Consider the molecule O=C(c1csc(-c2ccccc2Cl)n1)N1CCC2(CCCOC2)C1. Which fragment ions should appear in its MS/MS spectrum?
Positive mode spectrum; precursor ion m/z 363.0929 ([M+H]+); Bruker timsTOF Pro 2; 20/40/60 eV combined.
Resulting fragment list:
major (>30%): [363.0947 [C18H20ClN2O2S+] / 221.9787 [C10H5ClNOS+]]
moderate (5-30%): [193.9836 [C9H5ClNS+] / 150.0114]
minor (<5%): [159.0147 [C9H5NS+] / 239.9895]
